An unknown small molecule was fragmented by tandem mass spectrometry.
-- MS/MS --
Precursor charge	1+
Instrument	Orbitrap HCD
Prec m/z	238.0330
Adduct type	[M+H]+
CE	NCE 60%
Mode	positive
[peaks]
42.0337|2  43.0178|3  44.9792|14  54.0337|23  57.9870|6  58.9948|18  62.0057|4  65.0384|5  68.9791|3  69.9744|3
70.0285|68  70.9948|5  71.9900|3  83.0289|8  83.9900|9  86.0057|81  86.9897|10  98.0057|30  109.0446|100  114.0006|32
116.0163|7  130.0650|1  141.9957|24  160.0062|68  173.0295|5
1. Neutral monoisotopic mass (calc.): 237.0260
2. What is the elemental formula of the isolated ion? C11H9FNO2S+
3. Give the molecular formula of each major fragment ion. 114.0006 C4H4NOS+; 109.0446 C7H6F+; 86.0057 C3H4NS+
4. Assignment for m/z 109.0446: C7H6F+
5. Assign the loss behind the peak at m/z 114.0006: C7H5FO
6. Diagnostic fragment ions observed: 109.0446 = fluorobenzyl
7. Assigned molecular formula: C11H8FNO2S
8. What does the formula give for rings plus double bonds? 8
9. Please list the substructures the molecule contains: carboxylic acid; benzene ring; thiazole; aryl fluoride
10. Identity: 2-[(2-fluorophenyl)methyl]-1,3-thiazole-5-carboxylic acid
11. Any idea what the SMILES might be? O=C(O)c1cnc(Cc2ccccc2F)s1
